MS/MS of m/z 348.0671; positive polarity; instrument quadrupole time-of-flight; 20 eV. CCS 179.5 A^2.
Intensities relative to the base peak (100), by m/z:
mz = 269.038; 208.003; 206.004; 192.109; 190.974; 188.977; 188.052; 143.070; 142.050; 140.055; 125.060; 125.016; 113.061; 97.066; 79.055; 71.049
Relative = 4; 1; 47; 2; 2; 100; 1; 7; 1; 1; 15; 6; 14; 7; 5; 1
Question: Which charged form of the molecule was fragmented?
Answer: [M+H]+
Question: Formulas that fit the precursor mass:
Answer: C14H18ClNO5S (+1.2 ppm), C13H18NO6PS (+1.7 ppm), C10H11ClF5N5O (+7.5 ppm); 102 CHNOPSFCl formulas within 10 ppm
Question: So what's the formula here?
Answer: C14H18ClNO5S
Question: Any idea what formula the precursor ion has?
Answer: C14H19ClNO5S+
Question: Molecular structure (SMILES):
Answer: Cc1ccc(S(=O)(=O)NC2(CC(=O)O)CCOCC2)c(Cl)c1
